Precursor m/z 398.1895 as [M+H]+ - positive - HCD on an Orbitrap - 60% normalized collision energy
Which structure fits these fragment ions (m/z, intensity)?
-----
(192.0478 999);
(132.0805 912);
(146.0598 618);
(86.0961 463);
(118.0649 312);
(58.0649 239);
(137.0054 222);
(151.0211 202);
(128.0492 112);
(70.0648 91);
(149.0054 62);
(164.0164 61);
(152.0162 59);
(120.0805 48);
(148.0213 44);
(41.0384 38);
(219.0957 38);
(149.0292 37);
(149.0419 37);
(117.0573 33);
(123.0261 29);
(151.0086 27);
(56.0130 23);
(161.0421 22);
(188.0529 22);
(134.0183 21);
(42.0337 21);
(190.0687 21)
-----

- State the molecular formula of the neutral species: C22H27N3O2S
- Label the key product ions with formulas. 192.0478 C10H10NOS+; 151.0211 C8H7OS+; 146.0598 C9H8NO+; 137.0054 C7H5OS+; 132.0805 C9H10N+; 118.0649 C8H8N+; 86.0961 C5H12N+; 58.0649 C3H8N+
- Please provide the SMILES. CCNC(C)CNC(=O)c1ccccc1SCC(=O)N1CCc2ccccc21
